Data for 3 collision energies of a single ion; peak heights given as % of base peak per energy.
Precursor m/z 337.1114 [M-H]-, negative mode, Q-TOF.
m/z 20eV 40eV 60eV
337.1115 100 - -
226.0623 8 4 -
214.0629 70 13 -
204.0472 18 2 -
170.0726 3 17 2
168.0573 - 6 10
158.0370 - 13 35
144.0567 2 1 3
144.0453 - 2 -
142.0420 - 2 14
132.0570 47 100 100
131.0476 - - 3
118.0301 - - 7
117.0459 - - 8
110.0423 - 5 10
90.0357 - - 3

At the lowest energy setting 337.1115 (C18H14FN4O2-) is the base peak; at the highest, 132.0570 (C7H6N3-) is.
1. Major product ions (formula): 214.0629 C11H8N3O2-; 204.0472 C11H7FNO2-; 170.0726 C10H8N3-; 132.0570 C7H6N3-
2. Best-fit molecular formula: C18H15FN4O2
3. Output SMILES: c1cccc(N2CC(C(=O)Nc3nc4ccccc4[nH]3)CC2=O)c1F
